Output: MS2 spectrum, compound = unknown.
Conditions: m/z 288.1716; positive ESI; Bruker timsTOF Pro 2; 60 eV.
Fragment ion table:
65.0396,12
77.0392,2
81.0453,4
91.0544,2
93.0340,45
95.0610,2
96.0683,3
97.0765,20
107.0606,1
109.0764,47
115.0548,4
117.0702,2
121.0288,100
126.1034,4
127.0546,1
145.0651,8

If [M+H]+ is correct, the neutral compound is 288.1716 - 1.0073 = 287.1643 Da.
Candidate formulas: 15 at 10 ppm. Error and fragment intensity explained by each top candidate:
C9H21N9S +0.9 ppm, 95%
C16H21N3O2 +3.3 ppm, 100%
C11H22ClN7 +6.3 ppm, 97%
C9H18FN9O +8.7 ppm, 98%
Most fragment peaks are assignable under C16H21N3O2, so it is kept (+3.3 ppm, RDBE 8).
What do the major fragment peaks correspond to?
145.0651 C10H9O+, loss of C6H13N3O
126.1034 C6H12N3+, loss of C10H10O2
121.0288 C7H5O2+, loss of C9H17N3
115.0548 C9H7+, loss of C7H15N3O2
109.0764 C6H9N2+, loss of C10H13NO2
97.0765 C5H9N2+, loss of C11H13NO2
93.0340 C6H5O+, loss of C10H17N3O
81.0453 C4H5N2+, loss of C12H17NO2
65.0396 C5H5+, loss of C11H17N3O2
Fragment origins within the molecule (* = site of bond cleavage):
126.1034 *NCCc1nccn1C
121.0288 *Oc1ccccc1C(*)=O
109.0764 *CCc1nccn1C
97.0765 *Cc1nccn1C
Best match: CC(C)Oc1ccccc1C(=O)NCCc1nccn1C [C16H21N3O2]
